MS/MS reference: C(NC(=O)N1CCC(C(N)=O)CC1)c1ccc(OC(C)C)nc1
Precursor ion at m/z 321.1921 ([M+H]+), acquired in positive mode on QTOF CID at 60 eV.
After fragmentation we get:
mz,intensity,formula
80.0503,26,C5H6N+
84.0813,53,C5H10N+
108.0449,80,C6H6NO+
110.0603,32,C6H8NO+
112.0762,100,C6H10NO+
127.0871,20,C6H11N2O+
133.0401,59,C7H5N2O+
151.0507,79,C7H7N2O2+
